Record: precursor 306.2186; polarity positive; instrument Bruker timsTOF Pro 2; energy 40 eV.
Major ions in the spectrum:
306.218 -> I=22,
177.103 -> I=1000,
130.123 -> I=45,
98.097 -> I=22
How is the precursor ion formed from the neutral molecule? [M+H]+
Assign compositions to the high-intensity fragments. 177.103 C10H13N2O+, 130.123 C7H16NO+
Which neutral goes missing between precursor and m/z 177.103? C7H15NO
What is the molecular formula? C17H27N3O2
Compound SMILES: COCC1(C)CCN(C(=O)c2cc(C3CCCCC3)n[nH]2)C1
What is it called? 3-cyclohexyl-5-[3-(methoxymethyl)-3-methylpyrrolidine-1-carbonyl]-1H-pyrazole
